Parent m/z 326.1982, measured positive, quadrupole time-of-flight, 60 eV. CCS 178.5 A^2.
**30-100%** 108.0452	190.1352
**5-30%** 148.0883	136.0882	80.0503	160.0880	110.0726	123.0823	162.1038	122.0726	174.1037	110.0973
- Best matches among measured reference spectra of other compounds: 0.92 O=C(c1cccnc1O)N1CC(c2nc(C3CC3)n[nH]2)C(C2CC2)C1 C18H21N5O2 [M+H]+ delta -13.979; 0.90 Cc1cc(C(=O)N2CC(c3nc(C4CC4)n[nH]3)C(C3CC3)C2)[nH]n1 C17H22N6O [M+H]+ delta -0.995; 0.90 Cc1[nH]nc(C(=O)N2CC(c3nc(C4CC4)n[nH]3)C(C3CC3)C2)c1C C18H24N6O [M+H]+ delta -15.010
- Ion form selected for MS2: [M+H]+
- Formula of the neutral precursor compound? C18H23N5O
- Output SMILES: Cc1c[nH]cc1C(=O)N1CC(c2nc(C3CC3)n[nH]2)C(C2CC2)C1
- Proposed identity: 3-cyclopropyl-5-[(3R,4R)-4-cyclopropyl-1-(4-methyl-1H-pyrrole-3-carbonyl)pyrrolidin-3-yl]-1H-1,2,4-triazole
